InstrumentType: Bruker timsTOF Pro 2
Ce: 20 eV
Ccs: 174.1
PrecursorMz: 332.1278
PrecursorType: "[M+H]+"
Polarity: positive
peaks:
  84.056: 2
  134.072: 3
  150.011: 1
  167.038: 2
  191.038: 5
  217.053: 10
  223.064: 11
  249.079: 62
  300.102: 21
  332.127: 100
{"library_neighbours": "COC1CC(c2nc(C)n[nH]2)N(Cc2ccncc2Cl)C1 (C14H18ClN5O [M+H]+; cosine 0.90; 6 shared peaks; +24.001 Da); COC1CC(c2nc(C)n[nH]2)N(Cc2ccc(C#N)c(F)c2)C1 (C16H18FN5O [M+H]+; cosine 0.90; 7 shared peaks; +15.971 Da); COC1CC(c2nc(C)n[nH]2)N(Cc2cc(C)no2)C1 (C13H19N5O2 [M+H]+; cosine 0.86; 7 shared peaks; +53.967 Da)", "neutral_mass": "331.1200", "formula": "C16H18ClN5O", "fragments": "300.102 C15H15ClN5+, 249.079 C13H14ClN2O+, 223.064 C11H12ClN2O+", "smiles": "COC1CC(c2nc(C)n[nH]2)N(Cc2ccc(Cl)cc2C#N)C1"}
